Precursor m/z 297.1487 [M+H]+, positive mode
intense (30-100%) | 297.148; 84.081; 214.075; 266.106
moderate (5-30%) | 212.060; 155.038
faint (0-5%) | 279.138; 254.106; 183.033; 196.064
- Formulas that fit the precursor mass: C17H22F2S (+1.3 ppm), C14H21ClN4O (+3.5 ppm), C12H25FN2OS2 (+7.4 ppm); 29 CHNOPSFCl formulas within 10 ppm
- Identify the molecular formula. C14H21ClN4O
- Library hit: 1-[5-chloro-2-(propan-2-yl)pyrimidine-4-carbonyl]-N-methylpiperidin-4-amine
- Connectivity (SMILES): CNC1CCN(C(=O)c2nc(C(C)C)ncc2Cl)CC1
- Which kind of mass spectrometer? Bruker timsTOF Pro 2
- Collision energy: 20 eV
- CCS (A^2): 166.7
